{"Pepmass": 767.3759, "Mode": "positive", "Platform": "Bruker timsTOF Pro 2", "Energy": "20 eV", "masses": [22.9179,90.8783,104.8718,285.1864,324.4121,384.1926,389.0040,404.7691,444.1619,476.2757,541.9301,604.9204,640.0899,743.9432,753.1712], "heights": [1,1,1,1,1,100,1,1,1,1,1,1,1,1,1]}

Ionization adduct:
[2M+H]+
Monoisotopic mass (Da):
383.1845
Proposed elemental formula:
C21H25N3O4
Major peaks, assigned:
384.1926 C21H26N3O4+
Substructure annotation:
amide, lactam, imide, benzene ring
Structure, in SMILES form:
CC1CC(=O)Nc2ccccc2N1C(=O)CN1C(=O)CC2(CCCCC2)C1=O
